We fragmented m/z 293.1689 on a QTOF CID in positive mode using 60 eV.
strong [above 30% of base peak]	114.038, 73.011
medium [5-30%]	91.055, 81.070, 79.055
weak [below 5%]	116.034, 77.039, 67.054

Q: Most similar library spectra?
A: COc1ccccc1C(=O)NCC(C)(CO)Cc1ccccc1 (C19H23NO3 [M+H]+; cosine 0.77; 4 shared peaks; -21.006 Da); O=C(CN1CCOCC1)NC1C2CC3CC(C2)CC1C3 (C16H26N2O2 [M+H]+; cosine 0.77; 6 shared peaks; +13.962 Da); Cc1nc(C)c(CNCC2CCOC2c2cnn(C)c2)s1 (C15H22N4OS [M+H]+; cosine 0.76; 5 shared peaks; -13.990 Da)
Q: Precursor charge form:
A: [M+H]+
Q: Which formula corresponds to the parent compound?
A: C16H24N2OS
Q: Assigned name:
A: N-[1-(2,4-dimethyl-1,3-thiazol-5-yl)ethyl]-4-oxaspiro[bicyclo[3.2.0]heptane-6,1'-cyclobutan]-7-amine
Q: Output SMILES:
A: Cc1nc(C)c(C(C)NC2C3CCOC3C23CCC3)s1
